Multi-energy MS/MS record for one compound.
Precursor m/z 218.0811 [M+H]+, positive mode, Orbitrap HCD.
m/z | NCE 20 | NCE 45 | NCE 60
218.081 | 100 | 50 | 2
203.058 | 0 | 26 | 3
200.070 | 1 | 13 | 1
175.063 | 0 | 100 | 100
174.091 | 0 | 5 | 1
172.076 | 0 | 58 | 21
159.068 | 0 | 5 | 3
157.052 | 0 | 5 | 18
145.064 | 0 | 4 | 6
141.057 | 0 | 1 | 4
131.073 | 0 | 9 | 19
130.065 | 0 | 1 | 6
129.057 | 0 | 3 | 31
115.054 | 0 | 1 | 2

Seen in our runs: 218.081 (C12H12NO3+) tops the low-energy scan, 175.063 (C10H9NO2+) tops the high-energy scan.
Q: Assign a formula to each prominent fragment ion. 203.058 C11H9NO3+; 200.070 C12H10NO2+; 175.063 C10H9NO2+; 172.076 C11H10NO+; 157.052 C10H7NO+; 131.073 C9H9N+; 129.057 C9H7N+
Formula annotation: C12H11NO3
Resolved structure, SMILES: COc1ccc2cc(C(=O)O)c(C)nc2c1
